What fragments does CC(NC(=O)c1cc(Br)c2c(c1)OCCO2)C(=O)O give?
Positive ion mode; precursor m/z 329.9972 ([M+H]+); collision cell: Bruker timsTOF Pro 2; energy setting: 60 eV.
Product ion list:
strong [above 30% of base peak] | 156.9287 [C5H2BrO+], 184.9238 [C6H2BrO2+]
medium [5-30%] | 156.9650 [C6H6Br+], 212.9554 [C8H6BrO2+], 214.9531, 240.9488 [C9H6BrO3+]
Collision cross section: 164.1
